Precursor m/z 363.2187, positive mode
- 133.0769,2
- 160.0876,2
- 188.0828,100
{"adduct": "[M+H]+", "formula": "C22H26N4O", "fragments": "188.0828 C10H10N3O+", "smiles": "Cc1ccc(C2CC(C)N(C(=O)c3c(C)nn4c(C)cc(C)nc34)C2)cc1", "name": "2-methyl-4-(4-methylphenyl)-1-{2,5,7-trimethylpyrazolo[1,5-a]pyrimidine-3-carbonyl}pyrrolidine", "instrument": "Bruker timsTOF Pro 2", "collision_energy": "40 eV", "ccs": "195.2"}
